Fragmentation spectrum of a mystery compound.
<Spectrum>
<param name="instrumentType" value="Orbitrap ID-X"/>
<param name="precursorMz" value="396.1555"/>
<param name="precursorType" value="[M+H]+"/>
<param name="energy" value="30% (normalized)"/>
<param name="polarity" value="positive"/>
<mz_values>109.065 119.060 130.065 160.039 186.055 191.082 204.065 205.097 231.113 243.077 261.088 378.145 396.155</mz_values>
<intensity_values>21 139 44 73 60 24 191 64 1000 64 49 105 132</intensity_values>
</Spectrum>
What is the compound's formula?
C21H21N3O5
Annotation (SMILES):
O=C1c2ccccc2C(=O)N1CC(O)CNc1ccc(N2CCOCC2=O)cc1
